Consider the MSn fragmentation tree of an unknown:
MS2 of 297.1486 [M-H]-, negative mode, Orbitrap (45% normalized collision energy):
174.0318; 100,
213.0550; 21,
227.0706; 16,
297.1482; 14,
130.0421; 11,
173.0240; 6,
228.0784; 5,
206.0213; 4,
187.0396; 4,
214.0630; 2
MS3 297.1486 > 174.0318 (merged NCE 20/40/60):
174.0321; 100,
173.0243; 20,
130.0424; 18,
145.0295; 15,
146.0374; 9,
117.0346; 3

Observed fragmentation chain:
C19H21O3- -(C9H15)-> C10H6O3-
- Molecular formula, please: C19H22O3
- Proper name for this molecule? Ostruthin
- Structure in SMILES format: O=c1ccc2cc(CC=C(C)CCC=C(C)C)c(O)cc2o1
- Detected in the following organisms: Peucedanum ostruthium, Philotheca tomentella and others
